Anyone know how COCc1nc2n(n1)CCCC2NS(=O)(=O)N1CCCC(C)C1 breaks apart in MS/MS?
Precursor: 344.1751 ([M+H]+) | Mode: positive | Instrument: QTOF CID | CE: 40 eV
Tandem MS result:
#MZ | I(rel) [%]
98.0971 | 2
100.1129 | 16
135.0798 | 3
136.0875 | 4
166.0985 | 5
213.0447 | 100
245.0712 | 7
